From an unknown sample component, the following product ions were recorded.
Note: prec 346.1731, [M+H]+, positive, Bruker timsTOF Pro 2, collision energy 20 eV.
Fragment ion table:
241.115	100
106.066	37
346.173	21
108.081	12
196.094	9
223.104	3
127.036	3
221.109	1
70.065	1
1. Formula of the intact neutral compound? C19H21F2N3O
2. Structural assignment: CC(NC1CCCN(Cc2ccc(F)cc2F)C1=O)c1cccnc1
